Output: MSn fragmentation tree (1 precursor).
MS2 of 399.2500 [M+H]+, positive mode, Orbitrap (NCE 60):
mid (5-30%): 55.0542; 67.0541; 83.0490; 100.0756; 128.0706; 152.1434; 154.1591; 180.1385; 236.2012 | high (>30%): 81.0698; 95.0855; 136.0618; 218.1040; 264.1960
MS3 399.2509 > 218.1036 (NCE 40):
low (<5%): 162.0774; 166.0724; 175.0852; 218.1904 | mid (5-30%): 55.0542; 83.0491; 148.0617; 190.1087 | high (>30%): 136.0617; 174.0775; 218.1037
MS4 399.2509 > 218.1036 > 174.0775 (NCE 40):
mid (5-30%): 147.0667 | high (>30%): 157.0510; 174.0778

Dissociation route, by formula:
C21H31N6O2+ -(C11H19NO)-> C10H12N5O+ -(C2H4O)-> C8H8N5+
Q: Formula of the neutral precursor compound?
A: C21H30N6O2
Q: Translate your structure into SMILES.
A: C1CC(Cn2cnc3c(N)ncnc32)OC1C(=O)N1CCCC2(CCCCC2)C1
